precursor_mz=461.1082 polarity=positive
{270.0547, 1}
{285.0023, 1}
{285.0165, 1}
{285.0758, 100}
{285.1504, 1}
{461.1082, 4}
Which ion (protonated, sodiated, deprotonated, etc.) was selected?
[M+H]+
What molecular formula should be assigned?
C22H20O11
Which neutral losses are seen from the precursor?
C6H8O6 (an anhydro-hexuronic acid) to 285.0758
Number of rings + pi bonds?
13
Molecule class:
Flavonoid glycosides
State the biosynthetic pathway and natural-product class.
Shikimates and Phenylpropanoids; Flavonoids
Connectivity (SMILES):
COc1c(OC2OC(C(=O)O)C(O)C(O)C2O)cc(O)c2c(=O)cc(-c3ccccc3)oc12
So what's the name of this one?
Wogonoside
From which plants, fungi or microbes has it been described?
Scutellaria baicalensis, Scutellaria comosa, Scutellaria scandens and 11 more
MS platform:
Orbitrap ID-X
Which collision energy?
NCE 15%
